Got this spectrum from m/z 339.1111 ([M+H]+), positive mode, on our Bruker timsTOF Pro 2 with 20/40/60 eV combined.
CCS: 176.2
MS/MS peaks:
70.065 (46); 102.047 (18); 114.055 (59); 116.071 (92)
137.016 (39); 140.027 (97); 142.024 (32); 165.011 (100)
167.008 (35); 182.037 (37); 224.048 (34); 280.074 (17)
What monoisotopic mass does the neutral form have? 338.1033. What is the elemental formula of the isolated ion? C16H20ClN2O4+. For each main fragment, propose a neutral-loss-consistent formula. 165.011 C9H6ClO+, 140.027 C7H7ClN+, 116.071 C5H10NO2+. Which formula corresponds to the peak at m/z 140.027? C7H7ClN+. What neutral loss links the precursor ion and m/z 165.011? C7H14N2O3. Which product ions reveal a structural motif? 70.065 = pyrrolinium (proline/pyrrolidine immonium). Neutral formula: C16H19ClN2O4. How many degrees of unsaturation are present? 8. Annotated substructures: carboxylic acid, amide, benzene ring, pyrrolidine, aryl chloride. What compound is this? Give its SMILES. CC(=O)NC(CC(=O)N1CCCC1C(=O)O)c1ccc(Cl)cc1. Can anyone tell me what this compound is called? (2R)-1-[3-(4-chlorophenyl)-3-acetamidopropanoyl]pyrrolidine-2-carboxylic acid.
